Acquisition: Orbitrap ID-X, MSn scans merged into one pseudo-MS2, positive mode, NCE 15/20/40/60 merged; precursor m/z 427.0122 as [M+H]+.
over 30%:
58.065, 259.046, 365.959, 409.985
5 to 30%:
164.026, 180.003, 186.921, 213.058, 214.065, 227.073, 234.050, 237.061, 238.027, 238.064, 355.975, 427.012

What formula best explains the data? C20H15BrN2O2S. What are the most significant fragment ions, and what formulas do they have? 409.985 C20H13BrNO2S+; 365.959 C18H9BrNOS+; 355.975 C17H11BrNOS+; 234.050 C16H10S+; 186.921 C6H4BrS+; 164.026 C12H4O+. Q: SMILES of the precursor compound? N1(CCN)C(=O)c2cccc3c(Sc4ccc(Br)cc4)ccc(c23)C1=O. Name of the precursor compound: MCL-1/BCL-2-IN-2.
